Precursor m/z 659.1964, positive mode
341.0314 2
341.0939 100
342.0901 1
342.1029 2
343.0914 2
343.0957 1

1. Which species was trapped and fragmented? [2M+Na]+
2. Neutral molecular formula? C16H18N2O3S
3. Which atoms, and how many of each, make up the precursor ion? C32H36N4NaO6S2+
4. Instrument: Bruker timsTOF Pro 2
5. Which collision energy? 20 eV
6. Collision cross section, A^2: 239.4
